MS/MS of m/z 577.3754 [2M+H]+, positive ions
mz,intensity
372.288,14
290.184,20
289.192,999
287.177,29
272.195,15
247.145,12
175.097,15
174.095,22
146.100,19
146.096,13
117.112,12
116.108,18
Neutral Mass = 288.1838
Formula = C17H24N2O2
Fragments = 289.192 C17H25N2O2+
Rdbe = 7
Groups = amide; secondary amine; benzene ring
Smiles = CC1CC(NC(=O)Cc2cccc3c2CCNC3)C(C)O1
Instrument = Bruker timsTOF Pro 2
Collision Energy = 40 eV
Ccs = 246.8
